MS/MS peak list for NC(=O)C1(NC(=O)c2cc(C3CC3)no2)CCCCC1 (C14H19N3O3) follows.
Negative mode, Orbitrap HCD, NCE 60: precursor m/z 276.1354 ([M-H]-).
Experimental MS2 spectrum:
41.0028 <44>(C2HO-) 41.9981 <100>(CNO-) 167.0821 <14>(C8H11N2O2-)
